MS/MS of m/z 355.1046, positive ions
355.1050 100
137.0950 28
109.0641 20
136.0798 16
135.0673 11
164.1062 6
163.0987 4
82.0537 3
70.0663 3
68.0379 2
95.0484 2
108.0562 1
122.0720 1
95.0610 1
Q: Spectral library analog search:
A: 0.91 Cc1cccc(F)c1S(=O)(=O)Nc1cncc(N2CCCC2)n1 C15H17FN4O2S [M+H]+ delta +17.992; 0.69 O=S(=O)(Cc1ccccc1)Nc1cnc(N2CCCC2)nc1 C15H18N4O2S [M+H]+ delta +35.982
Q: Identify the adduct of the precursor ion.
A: [M+H]+
Q: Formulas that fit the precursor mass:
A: C13H10F4N8 (+2.5 ppm), C15H16F2N4O2S (+3.2 ppm), C12H12F2N8O3 (-7.7 ppm); 112 CHNOPSFCl formulas within 10 ppm
Q: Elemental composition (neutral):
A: C15H16F2N4O2S
Q: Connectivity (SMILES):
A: Cc1cc(F)c(S(=O)(=O)Nc2cncc(N3CCCC3)n2)cc1F
Q: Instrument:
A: Bruker timsTOF Pro 2
Q: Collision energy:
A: stepped 20/40/60 eV
Q: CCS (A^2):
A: 183.6
